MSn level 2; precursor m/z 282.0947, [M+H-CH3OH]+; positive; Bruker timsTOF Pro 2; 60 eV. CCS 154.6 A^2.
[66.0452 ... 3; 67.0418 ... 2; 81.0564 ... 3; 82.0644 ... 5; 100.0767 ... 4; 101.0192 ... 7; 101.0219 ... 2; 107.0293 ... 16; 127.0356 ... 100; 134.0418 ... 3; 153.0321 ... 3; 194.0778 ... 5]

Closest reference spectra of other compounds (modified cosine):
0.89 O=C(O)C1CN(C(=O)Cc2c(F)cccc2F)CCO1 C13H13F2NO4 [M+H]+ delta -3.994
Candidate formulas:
C15H17F2NO4 (+3.4 ppm), C13H19F4NOS (+4.1 ppm), C13H14F3N5O (-4.5 ppm); 42 CHNOPSFCl formulas within 10 ppm
Give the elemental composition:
C15H17F2NO4
MS2 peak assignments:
194.0778 C11H10F2N+; 127.0356 C7H5F2+; 107.0293 C7H4F+; 100.0767 C5H10NO+; 82.0644 C5H8N+
Please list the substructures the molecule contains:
carboxylic acid, amide, methoxy, benzene ring, pyrrolidine, aryl fluoride
In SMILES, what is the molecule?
COCC1(C(=O)O)CCCN1C(=O)Cc1c(F)cccc1F
